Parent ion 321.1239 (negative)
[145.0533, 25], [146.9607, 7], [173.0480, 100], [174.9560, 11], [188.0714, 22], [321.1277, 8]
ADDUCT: [M-H]-
FORMULA: C19H18N2O3
FRAGMENTS: 188.0714 C11H10NO2-; 173.0480 C10H7NO2-; 145.0533 C9H7NO-
GROUPS: amide; methoxy; benzene ring; pyridine
SMILES: O(C)c1cccc2c(=O)cc(C)n(CC(=O)Nc3ccccc3)c12
INSTRUMENT: Orbitrap ID-X, MSn scans merged into one pseudo-MS2
COLLISION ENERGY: merged NCE 20/40/45/60
